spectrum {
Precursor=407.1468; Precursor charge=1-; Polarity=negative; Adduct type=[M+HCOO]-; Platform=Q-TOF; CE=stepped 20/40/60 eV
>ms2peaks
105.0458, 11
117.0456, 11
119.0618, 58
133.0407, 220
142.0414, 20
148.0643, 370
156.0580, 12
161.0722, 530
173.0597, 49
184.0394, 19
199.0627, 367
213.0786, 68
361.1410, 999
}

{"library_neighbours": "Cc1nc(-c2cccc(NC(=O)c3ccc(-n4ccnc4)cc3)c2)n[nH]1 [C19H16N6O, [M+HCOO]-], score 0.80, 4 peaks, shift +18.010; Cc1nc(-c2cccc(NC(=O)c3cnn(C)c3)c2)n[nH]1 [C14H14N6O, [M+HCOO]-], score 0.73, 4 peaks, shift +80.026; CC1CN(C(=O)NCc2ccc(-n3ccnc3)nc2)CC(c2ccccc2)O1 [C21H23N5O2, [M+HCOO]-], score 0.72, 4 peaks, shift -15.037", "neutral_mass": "362.1491", "formula": "C19H18N6O2", "neutral_losses": "CH2O2 (formic acid from the adduct) to 361.1410", "smiles": "CC(=O)Nc1ccc(NCc2nnc3n(C)c(=O)c4ccccc4n23)cc1", "name": "N-{4-[({4-methyl-5-oxo-4H,5H-[1,2,4]triazolo[4,3-a]quinazolin-1-yl}methyl)amino]phenyl}acetamide"}
